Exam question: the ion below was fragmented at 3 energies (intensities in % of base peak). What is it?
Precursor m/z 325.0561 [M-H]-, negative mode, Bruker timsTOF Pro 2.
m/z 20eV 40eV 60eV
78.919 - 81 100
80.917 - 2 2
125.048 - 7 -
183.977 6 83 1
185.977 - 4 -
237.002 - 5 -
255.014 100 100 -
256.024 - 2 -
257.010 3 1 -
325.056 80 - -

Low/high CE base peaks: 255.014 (C10H12BrN2O-) / 78.919 (Br-).
1. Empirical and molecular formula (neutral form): C14H19BrN2O2
2. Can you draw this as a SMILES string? c1(Br)ccc(NC(=O)CN(C)C(=O)C(C)C)c(C)c1
